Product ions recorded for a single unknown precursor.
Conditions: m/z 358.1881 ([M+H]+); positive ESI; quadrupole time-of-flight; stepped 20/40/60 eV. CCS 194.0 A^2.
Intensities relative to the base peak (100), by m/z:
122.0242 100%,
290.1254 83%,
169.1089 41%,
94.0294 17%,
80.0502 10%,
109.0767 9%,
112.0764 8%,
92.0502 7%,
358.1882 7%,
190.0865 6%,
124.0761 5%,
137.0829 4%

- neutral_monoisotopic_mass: 357.1801
- Interpreted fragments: 290.1254 C13H16N5O3+; 169.1089 C7H13N4O+; 122.0242 C6H4NO2+
- Looking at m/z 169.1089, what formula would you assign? C7H13N4O+
- Deduce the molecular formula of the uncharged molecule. C18H23N5O3
- Which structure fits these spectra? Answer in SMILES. COC1CN(C(=O)c2ccc(OC3CCCC3)nc2)CC1c1c[nH]nn1
